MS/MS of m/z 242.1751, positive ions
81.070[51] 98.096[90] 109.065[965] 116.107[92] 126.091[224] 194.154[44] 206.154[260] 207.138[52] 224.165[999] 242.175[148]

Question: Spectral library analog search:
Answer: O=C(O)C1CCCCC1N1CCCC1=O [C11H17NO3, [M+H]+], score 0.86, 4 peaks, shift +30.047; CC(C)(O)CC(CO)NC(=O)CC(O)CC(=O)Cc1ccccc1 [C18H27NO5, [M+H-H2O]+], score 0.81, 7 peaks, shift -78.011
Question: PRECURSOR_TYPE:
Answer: [M+H]+
Question: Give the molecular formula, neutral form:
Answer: C13H23NO3
Question: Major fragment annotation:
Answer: 224.165 C13H22NO2+; 207.138 C13H19O2+; 206.154 C13H20NO+; 126.091 C7H12NO+; 116.107 C6H14NO+; 109.065 C7H9O+; 98.096 C6H12N+; 81.070 C6H9+
Question: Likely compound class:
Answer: Fatty amides
Question: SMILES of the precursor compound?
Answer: C(=O)(NC(CO)C(C)(O)CC)C(C)=CC=CC
Question: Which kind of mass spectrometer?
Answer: Orbitrap ID-X
Question: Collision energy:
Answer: 15% (normalized)
